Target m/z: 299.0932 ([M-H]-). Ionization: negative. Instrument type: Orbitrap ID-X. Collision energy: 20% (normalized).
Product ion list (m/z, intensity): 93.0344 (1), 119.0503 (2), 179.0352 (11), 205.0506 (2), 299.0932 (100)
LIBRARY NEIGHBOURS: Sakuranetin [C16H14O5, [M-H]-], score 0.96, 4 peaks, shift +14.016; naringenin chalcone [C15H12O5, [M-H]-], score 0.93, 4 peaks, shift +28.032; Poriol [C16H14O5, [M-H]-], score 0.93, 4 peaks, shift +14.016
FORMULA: C17H16O5
PRECURSOR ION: C17H15O5-
FRAGMENTS: 179.0352 C9H7O4-
SMILES: Cc1c(O)c(C)c2c(c1O)C(=O)CC(c1ccc(O)cc1)O2
NAME: Farrerol
